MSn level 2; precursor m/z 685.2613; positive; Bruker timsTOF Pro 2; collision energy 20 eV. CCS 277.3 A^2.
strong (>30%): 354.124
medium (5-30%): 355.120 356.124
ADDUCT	[2M+Na]+
FORMULA	C17H21N3O2S
PRECURSOR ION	C34H42N6NaO4S2+
